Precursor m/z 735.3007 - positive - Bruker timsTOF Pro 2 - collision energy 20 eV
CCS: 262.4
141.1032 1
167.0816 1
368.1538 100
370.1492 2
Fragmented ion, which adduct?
[2M+H]+
Exact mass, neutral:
367.1463
Assigned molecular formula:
C18H23ClFN3O2
Major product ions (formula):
368.1538 C18H24ClFN3O2+
Structure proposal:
CC(C)(CNC(=O)N1CC(NC(=O)C2CC2)C1)c1cccc(Cl)c1F
